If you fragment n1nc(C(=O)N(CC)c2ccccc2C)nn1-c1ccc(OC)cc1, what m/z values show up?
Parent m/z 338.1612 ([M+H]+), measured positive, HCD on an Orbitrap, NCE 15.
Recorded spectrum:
122.0598 Th, 100 | 135.0551 Th, 25 | 162.0912 Th, 19 [C10H12NO+] | 338.1604 Th, 12 [C18H20N5O2+] | 134.0599 Th, 5 [C8H8NO+] | 125.0595 Th, 4 | 310.1552 Th, 4 | 123.0676 Th, 3
175.0502 Th, 3 | 159.0551 Th, 2 | 136.1119 Th, 2 [C9H14N+]
